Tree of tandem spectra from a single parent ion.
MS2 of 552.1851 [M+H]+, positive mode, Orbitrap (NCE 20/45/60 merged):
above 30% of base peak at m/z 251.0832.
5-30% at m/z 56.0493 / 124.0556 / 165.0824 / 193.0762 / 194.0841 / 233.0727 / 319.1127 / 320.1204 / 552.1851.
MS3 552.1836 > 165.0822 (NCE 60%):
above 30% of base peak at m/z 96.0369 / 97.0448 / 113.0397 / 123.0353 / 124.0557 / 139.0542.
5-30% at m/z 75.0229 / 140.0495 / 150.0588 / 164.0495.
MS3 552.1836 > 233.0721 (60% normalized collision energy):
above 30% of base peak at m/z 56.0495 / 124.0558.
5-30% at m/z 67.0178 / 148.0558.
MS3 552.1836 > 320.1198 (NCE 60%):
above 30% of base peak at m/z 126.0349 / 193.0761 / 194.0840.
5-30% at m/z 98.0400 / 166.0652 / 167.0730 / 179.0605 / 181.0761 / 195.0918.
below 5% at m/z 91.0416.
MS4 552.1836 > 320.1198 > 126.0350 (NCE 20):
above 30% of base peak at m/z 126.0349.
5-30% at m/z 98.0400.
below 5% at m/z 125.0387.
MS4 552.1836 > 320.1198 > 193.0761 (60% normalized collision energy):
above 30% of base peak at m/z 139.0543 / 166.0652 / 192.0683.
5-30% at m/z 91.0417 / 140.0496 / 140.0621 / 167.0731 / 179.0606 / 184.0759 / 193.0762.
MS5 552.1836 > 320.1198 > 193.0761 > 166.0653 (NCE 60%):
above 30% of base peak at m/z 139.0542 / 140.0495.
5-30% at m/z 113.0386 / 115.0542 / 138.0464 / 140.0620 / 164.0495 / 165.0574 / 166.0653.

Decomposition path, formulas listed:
C31H24F2N5O3+ -(C22H14FN3O3)-> C9H10FN2+
C31H24F2N5O3+ -(C19H14FN3O)-> C12H10FN2O2+
C31H24F2N5O3+ -(C12H9FN2O2)-> C19H15FN3O+ -(C13H10N2)-> C6H5FNO+
C31H24F2N5O3+ -(C12H9FN2O2)-> C19H15FN3O+ -(C6H6FNO)-> C13H9N2+ -(CHN)-> C12H8N+
Identify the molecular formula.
C31H23F2N5O3
Chemical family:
Anilides
Please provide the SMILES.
Cc1c(C(=O)Nc2ccc(Oc3ccnc4[nH]cc(-c5ccccc5)c34)c(F)c2)c(=O)n(-c2ccc(F)cc2)n1C
